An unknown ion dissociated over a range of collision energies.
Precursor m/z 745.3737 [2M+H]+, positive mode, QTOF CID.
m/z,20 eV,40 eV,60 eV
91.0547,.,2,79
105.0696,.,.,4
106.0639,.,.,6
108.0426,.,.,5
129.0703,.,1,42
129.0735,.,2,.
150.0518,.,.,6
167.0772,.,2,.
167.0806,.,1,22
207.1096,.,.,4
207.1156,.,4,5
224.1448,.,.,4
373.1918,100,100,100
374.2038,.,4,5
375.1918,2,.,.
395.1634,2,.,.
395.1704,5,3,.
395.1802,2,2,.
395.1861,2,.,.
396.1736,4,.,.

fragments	373.1918 C24H25N2O2+, 129.0703 C10H9+, 91.0547 C7H7+
formula	C24H24N2O2
smiles	c1cccc(C(NC(=O)CCc2ccc(=O)[nH]c2)C2CC2c2ccccc2)c1
